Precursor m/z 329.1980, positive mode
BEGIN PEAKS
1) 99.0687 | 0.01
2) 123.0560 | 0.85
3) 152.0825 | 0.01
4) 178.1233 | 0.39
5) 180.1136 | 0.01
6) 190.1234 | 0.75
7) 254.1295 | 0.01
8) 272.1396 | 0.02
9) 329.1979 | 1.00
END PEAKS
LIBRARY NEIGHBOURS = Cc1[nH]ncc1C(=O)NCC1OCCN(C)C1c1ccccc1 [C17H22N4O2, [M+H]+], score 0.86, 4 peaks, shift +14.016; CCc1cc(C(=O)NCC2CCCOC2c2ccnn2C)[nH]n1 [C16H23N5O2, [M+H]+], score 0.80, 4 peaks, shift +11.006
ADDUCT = [M+H]+
FORMULA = C18H24N4O2
FRAGMENTS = 190.1234 C12H16NO+; 178.1233 C11H16NO+; 123.0560 C6H7N2O+
GROUPS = amide; tertiary amine; benzene ring; morpholine; pyrazole
SMILES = Cc1nn(C)cc1C(=O)NCC1OCCN(C)C1c1ccccc1
NAME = 1,3-dimethyl-N-{[(2S,3S)-4-methyl-3-phenylmorpholin-2-yl]methyl}-1H-pyrazole-4-carboxamide
INSTRUMENT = Bruker timsTOF Pro 2
COLLISION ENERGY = 20 eV
CCS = 183.5
